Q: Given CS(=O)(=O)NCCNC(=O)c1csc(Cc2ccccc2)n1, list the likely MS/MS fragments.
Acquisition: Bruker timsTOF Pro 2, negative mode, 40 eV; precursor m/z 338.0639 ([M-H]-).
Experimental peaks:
78.9742 26
93.9973 100
116.0527 4
133.0117 10
174.0381 34
217.0449 4
CCS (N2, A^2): 179.3
